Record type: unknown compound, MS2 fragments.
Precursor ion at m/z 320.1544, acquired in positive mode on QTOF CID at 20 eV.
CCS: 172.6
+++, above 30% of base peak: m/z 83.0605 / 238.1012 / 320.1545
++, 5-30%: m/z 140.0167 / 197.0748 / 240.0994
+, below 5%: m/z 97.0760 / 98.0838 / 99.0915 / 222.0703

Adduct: [M+H]+
Neutral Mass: 319.1467
Formula: C15H21N5OS
Groups: amide, tertiary amine, piperazine, imidazole, thiazole
Smiles: Cc1nc(C)c(C(=O)N2CCN(C)C(c3nccn3C)C2)s1
